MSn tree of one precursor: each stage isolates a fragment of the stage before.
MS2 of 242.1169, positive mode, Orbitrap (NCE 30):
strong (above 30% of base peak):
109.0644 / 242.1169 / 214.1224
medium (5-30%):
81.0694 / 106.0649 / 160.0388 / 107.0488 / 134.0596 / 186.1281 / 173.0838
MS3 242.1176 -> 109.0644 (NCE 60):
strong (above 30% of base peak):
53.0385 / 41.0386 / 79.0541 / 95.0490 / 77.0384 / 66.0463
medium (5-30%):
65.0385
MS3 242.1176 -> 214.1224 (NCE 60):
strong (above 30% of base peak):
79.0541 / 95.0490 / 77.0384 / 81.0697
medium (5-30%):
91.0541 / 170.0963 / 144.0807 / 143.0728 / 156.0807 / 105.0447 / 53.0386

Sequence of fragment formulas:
C15H16NO2+ -(C8H7NO)-> C7H9O+
C15H16NO2+ -(CO)-> C14H16NO+
Adduct: [M+H-H2O]+. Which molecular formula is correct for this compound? C15H17NO3. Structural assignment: Cc1ccc(NC(=O)C2C3CCCC32)cc1C(=O)O.
